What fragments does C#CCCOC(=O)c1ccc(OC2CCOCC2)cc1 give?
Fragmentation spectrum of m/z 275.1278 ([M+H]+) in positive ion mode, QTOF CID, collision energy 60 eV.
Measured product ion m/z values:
short (up to 5%)	91.055; 139.039
medium (5 to 30%)	65.039; 77.039; 95.049
tall (over 30%)	93.034; 121.029
